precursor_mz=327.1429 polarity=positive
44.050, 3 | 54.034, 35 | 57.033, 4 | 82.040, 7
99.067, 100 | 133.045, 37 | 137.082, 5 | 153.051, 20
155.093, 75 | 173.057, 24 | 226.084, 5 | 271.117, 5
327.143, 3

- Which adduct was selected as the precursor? [M+H]+
- Formulas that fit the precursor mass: C15H17F3N4O (+0.5 ppm), C13H22N6S2 (+2.7 ppm), C20H22O2S (+4.8 ppm), C9H22N6O5S (-5.0 ppm); 26 CHNOPSFCl formulas within 5 ppm
- Chemical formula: C15H17F3N4O
- Can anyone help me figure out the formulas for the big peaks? 155.093 C6H11N4O+, 133.045 C9H6F+, 99.067 C3H7N4+
- Contained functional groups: amide; benzene ring; trifluoromethyl
- Elucidated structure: n1(C(C)c2ccc(C(F)(F)F)cc2)cc(CNC(=O)CC)nn1
- MS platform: Orbitrap ID-X
- Collision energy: stepped or merged NCE 15/20/30/60
